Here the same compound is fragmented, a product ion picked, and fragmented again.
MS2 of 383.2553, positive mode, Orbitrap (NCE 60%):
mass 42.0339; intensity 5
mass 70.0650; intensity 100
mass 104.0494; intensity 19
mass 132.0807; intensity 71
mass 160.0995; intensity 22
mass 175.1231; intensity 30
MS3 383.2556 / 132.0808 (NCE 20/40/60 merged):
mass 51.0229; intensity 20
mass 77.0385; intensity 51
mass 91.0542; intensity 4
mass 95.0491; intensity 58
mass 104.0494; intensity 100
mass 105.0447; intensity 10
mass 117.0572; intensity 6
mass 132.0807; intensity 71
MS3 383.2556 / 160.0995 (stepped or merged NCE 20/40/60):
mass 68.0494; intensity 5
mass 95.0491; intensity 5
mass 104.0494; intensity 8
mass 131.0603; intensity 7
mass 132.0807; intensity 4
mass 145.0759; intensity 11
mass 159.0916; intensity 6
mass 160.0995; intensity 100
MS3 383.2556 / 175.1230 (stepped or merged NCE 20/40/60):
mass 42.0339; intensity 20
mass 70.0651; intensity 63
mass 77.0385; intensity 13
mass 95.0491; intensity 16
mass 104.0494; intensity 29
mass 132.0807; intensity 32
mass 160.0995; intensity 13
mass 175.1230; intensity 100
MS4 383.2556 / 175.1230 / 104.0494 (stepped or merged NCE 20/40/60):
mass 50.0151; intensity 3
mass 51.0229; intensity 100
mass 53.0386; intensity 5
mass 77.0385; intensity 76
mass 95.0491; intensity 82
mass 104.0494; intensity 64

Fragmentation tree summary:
C21H31N6O+, minus C12H21N5O gives C9H10N+
C21H31N6O+, minus C11H19N4O gives C10H12N2+
C21H31N6O+, minus C10H16N4O gives C11H15N2+, minus C4H9N gives C7H6N+
- Which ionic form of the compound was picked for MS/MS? [M+H]+
- what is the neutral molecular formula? C21H30N6O
- Which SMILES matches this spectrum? Cn1nccc1C1CN(C(=O)CCN2CCN(c3ccccc3)CC2)CC1N
